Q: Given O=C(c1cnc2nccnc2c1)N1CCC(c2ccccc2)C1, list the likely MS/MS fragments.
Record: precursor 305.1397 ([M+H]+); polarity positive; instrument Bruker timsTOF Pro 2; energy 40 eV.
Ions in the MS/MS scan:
m/z 105.0452;3 / 129.0707;5 / 130.0410;11 / 132.0565;27 / 146.0971;14 / 160.0514;100.
